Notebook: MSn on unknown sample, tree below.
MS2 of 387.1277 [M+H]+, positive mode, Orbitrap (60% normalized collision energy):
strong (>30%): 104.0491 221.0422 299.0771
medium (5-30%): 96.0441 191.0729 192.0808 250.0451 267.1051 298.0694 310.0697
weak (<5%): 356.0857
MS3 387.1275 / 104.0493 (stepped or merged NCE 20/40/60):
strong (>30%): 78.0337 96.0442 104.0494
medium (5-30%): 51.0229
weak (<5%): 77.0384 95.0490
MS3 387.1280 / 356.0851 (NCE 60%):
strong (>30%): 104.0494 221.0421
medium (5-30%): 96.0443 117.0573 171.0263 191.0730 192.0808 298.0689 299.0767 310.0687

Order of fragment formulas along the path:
C22H19N4OS+, minus C15H13N3OS gives C7H6N+
C22H19N4OS+, minus CH5N gives C21H14N3OS+
1. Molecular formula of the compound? C22H18N4OS
2. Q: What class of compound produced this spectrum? Thioethers / Aryl thioethers
3. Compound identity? Axitinib
4. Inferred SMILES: CNC(=O)c1ccccc1Sc1ccc2c(C=Cc3ccccn3)n[nH]c2c1
